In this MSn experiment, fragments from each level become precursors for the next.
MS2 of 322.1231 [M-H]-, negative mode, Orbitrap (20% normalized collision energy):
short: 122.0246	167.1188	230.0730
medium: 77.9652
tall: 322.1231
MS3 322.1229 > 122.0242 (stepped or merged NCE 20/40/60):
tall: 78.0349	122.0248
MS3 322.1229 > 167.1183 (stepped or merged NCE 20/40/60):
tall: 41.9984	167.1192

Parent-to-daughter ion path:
C15H20N3O3S- -(C6H5NO2S)-> C9H15N2O-
- Neutral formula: C15H21N3O3S
- Output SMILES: N1CCC(C2CC2C(=O)NS(=O)(=O)Cc2ccccn2)CC1
